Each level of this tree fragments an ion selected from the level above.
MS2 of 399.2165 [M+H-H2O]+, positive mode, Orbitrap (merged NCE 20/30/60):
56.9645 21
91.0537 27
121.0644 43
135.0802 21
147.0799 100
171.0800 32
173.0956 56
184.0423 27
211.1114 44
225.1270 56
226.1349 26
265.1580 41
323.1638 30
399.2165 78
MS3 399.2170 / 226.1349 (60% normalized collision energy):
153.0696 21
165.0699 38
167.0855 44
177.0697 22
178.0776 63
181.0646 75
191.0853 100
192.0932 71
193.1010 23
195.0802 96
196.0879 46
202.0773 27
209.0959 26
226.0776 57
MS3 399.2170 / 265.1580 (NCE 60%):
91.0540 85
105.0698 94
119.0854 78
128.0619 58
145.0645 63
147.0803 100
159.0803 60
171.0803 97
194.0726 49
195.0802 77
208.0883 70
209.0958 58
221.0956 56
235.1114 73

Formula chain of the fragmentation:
C24H31O5+, minus C8H13O4 gives C16H18O+
C24H31O5+, minus C5H10O4 gives C19H21O+
Formula: C24H32O6
Any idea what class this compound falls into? Hydroxysteroids
Molecule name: Desonide
2D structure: CC1(C)OC2CC3C4CCC5=CC(=O)C=CC5(C)C4C(O)CC3(C)C2(C(=O)CO)O1
